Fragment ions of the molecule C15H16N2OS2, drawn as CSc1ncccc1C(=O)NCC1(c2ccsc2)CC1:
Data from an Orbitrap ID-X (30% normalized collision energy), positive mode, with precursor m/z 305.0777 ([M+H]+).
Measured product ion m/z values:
m/z  Abundance
152.0163  100
137.0417  14
109.0103  7
124.0212  4
